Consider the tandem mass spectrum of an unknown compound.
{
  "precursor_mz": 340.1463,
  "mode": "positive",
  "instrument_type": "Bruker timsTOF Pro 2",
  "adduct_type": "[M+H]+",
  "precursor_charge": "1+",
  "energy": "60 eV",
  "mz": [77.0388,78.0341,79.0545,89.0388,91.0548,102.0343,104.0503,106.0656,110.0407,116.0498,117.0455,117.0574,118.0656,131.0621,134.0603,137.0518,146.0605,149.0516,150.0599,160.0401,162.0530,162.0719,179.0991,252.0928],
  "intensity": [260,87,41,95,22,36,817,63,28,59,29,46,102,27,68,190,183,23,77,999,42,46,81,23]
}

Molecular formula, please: C19H18FN3O2. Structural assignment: Cc1ccc2oc(C(=O)Nc3c(F)cccc3N3CCCC3)cc2n1.
